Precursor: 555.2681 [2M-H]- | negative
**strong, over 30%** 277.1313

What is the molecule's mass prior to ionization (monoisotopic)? 278.1379
Predicted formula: C13H18N4O3
Fragment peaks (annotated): 277.1313 C13H17N4O3-
How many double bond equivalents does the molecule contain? 7
Structure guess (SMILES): CCNC(=O)N1CCN(C(=O)c2cc[nH]c(=O)c2)CC1
Name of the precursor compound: N-ethyl-4-(2-oxo-1,2-dihydropyridine-4-carbonyl)piperazine-1-carboxamide
Which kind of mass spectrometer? Bruker timsTOF Pro 2
CE: 20 eV
Collision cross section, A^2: 227.8
